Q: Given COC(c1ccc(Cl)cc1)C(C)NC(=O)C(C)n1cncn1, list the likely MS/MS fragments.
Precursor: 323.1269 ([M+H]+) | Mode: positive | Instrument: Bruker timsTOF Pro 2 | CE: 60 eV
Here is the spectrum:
+++, 30-100%: 115.0553 [C9H7+]; 116.0627 [C9H8+]
++, 5-30%: 91.0547 [C7H7+]; 103.0548 [C8H7+]; 125.0156 [C7H6Cl+]; 129.0710 [C10H9+]; 132.0835 [C9H10N+]; 133.0892 [C9H11N+]; 142.0786; 144.0810 [C10H10N+]; 149.0162 [C9H6Cl+]; 151.0321 [C9H8Cl+]; 153.0345; 155.0267 [C8H8ClO+]; 168.0579 [C9H11ClN+]; 178.0420 [C10H9ClN+]
CCS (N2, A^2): 168.3
